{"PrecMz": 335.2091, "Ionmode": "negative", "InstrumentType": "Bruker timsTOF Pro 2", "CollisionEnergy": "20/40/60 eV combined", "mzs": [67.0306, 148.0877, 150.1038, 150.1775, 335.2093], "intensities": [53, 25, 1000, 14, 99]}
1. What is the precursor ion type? [M-H]-
2. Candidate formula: C17H28N4O3
3. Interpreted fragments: 150.1038 C8H12N3-; 67.0306 C3H3N2-
4. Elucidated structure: COCC1(CNC(=O)N2CCCCC2c2cc[nH]n2)CCOCC1
5. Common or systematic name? N-{[4-(methoxymethyl)oxan-4-yl]methyl}-2-(1H-pyrazol-3-yl)piperidine-1-carboxamide
